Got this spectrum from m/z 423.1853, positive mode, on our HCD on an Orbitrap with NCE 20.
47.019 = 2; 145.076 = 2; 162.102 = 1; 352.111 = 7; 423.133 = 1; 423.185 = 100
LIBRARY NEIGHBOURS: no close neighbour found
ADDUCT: [M+H]+
FORMULA: C23H26N4O2S
NEUTRAL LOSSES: C4H9N (pyrrolidine) to 352.111
GROUPS: amide; benzene ring; pyrrolidine; thiophene; imidazole
SMILES: Cn1c(CNC(=O)C2CCc3sc(C(=O)N4CCCC4)cc3C2)nc2ccccc21
